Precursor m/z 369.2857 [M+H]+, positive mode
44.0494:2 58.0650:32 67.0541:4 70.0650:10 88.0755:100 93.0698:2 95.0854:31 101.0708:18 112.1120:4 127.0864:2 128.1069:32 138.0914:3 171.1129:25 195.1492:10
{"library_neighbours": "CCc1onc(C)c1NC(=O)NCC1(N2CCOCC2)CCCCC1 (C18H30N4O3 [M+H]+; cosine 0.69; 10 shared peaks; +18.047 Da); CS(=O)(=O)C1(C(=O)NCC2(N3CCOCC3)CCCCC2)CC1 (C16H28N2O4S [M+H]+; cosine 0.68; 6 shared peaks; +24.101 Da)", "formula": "C19H36N4O3", "fragments": "171.1129 C8H15N2O2+; 128.1069 C7H14NO+; 95.0854 C7H11+; 88.0755 C4H10NO+; 58.0650 C3H8N+", "smiles": "CC(CNC(=O)NCC1(N2CCOCC2)CCCCC1)N1CCOCC1", "instrument": "Orbitrap ID-X", "collision_energy": "NCE 60"}
